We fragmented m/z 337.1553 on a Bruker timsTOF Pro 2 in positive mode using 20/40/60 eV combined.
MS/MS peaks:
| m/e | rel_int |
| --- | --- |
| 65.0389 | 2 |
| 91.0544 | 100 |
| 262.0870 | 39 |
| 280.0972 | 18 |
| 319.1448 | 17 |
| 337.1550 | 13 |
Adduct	[M+H]+
Formula	C20H20N2O3
Smiles	c1c(C(=O)NC(C)CO)c(=O)c2ccccc2n1Cc1ccccc1
